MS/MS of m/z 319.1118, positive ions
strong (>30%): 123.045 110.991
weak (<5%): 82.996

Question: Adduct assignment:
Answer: [M+H]+
Question: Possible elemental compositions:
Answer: C9H18N8OS2 (+0.1 ppm), C16H18N2O3S (+2.2 ppm), C13H22ClF3OS (+4.2 ppm), C13H16F2N2O5 (+5.6 ppm), C15H21Cl2FN2 (-6.5 ppm); 66 CHNOPSFCl formulas within 10 ppm
Question: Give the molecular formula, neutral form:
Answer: C16H18N2O3S
Question: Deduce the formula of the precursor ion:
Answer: C16H19N2O3S+
Question: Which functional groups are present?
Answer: amide, piperazine, furan, thiophene
Question: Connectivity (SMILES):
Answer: Cc1cc(C)c(C(=O)N2CCN(C(=O)c3ccsc3)CC2)o1
Question: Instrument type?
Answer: Bruker timsTOF Pro 2
Question: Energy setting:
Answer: 40 eV
Question: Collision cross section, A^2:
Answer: 173.4
